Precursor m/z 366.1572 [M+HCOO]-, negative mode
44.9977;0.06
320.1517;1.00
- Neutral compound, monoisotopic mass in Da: 321.1590
- Best-fit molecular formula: C18H19N5O
- DBE: 12
- Structure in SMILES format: N#Cc1ccc(C(=O)NCC2CCN(c3ncccn3)CC2)cc1
- Which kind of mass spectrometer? Orbitrap ID-X
- Energy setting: 15% (normalized)
